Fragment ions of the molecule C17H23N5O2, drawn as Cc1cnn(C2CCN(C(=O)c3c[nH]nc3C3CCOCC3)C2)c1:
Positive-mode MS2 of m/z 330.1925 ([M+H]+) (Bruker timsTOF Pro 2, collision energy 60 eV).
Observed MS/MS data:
Intense (> 30 %)	70.0650 [C4H8N+]; 77.0386; 79.0542; 80.0494 [C5H6N+]; 106.0652 [C7H8N+]; 107.0607 [C6H7N2+]; 109.0398 [C5H5N2O+]; 116.0499 [C8H6N+]; 118.0527 [C7H6N2+]; 133.0765 [C8H9N2+]; 152.1185 [C8H14N3+]
Moderate (5–30 %)	81.0445 [C4H5N2+]; 83.0601 [C4H7N2+]; 89.0387; 92.0493 [C6H6N+]; 95.0598 [C5H7N2+]; 105.0447 [C6H5N2+]; 131.0604 [C8H7N2+]; 132.0683 [C8H8N2+]; 135.0557 [C7H7N2O+]
CCS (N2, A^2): 175.3
